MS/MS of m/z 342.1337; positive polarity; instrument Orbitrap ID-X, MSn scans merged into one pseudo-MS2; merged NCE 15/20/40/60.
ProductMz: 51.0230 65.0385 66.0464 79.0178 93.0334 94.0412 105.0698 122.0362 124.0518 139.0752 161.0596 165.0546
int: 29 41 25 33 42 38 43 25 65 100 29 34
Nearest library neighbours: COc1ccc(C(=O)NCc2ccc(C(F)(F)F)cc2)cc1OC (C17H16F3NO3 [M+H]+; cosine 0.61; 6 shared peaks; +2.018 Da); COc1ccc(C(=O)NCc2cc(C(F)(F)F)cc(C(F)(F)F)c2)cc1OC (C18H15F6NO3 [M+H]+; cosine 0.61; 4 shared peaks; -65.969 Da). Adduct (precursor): [M+H]+. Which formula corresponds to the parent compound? C19H19NO5. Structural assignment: COc1cc(OC)cc(C(=O)NCC(c2ccco2)c2ccco2)c1.
